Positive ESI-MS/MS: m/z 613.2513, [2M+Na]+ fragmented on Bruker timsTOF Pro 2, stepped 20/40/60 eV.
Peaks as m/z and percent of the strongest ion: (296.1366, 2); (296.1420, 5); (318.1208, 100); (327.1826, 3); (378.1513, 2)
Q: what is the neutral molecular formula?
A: C17H17N3O2
Q: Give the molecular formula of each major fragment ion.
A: 318.1208 C17H17N3NaO2+
